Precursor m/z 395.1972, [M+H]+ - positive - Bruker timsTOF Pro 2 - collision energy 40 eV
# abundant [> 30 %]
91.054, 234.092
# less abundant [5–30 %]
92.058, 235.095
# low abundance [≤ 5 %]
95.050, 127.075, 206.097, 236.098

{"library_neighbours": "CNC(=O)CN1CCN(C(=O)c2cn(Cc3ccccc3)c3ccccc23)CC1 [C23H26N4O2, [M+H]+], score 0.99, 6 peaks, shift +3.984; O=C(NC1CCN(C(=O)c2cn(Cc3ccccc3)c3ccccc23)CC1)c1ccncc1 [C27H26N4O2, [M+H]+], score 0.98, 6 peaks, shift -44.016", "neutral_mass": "394.1893", "formula": "C23H26N2O4", "precursor_ion": "C23H27N2O4+", "smiles": "COCC1(O)CCOCC1NC(=O)c1cn(Cc2ccccc2)c2ccccc12"}
